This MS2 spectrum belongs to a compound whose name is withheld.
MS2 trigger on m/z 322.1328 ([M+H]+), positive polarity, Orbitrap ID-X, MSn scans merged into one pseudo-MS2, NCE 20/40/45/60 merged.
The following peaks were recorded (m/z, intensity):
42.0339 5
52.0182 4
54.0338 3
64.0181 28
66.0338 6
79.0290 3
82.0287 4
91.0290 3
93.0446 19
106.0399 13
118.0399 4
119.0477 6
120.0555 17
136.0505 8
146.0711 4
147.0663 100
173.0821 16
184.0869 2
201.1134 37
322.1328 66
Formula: C14H19N5O2S
Groups: sulfonamide; piperidine; pyrazole
Smiles: O=S(=O)(NC1CCN(c2nccn3nccc23)CC1)C1CC1
